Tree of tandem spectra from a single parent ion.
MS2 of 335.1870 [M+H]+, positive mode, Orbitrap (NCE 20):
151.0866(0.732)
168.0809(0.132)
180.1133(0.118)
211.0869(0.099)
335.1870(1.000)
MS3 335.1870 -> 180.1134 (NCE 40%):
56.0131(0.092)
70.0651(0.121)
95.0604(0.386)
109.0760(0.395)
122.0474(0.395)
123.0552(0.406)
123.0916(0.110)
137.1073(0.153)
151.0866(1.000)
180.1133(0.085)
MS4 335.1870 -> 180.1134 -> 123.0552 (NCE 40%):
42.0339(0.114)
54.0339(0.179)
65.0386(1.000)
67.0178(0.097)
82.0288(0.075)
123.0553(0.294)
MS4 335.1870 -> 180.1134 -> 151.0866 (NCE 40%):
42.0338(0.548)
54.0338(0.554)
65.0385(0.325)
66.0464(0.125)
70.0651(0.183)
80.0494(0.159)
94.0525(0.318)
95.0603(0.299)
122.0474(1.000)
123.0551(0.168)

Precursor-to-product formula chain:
C20H23N4O+ -(C11H9N)-> C9H14N3O+ -(C3H7N)-> C6H7N2O+
C20H23N4O+ -(C11H9N)-> C9H14N3O+ -(CH3N)-> C8H11N2O+
{"formula": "C20H22N4O", "smiles": "CCn1nc(C)c(C(=O)N2CC=C(c3ccc(C#N)cc3)CC2)c1C", "name": "4-[1-(1-ethyl-3,5-dimethyl-1H-pyrazole-4-carbonyl)-1,2,3,6-tetrahydropyridin-4-yl]benzonitrile"}
